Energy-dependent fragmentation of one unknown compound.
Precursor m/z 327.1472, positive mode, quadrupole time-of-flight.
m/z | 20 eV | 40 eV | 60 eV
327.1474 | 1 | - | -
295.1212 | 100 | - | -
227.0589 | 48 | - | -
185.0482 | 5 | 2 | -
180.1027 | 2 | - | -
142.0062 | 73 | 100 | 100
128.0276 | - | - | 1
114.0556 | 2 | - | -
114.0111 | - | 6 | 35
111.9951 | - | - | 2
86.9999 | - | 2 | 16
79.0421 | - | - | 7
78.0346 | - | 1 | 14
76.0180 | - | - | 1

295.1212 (C15H20ClN2O2+) is most intense at low collision energy but is overtaken by 142.0062 (C6H5ClNO+) at high collision energy.
adduct	[M+H]+
fragments	295.1212 C15H20ClN2O2+; 227.0589 C10H12ClN2O2+; 142.0062 C6H5ClNO+; 114.0111 C5H5ClN+; 78.0346 C5H4N+
formula	C16H23ClN2O3
smiles	COC1CCCC1C1COCCN1C(=O)c1cc(Cl)cn1C
